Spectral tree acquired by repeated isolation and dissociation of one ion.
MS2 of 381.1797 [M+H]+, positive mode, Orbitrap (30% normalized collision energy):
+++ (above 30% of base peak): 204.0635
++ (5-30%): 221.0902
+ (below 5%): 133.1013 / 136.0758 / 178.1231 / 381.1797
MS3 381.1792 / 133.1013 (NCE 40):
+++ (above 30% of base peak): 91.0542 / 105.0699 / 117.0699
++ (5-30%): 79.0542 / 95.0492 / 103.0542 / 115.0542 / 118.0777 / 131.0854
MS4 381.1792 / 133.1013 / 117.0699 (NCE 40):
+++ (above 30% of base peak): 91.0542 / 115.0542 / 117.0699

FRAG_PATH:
C20H24F3N2O2+, minus C10H11F3N2O2 gives C10H13+, minus CH4 gives C9H9+
formula	C20H23F3N2O2
smiles	CC(C)c1ccc(CC(=O)NC(C)c2ccc(OCC(F)(F)F)cn2)cc1
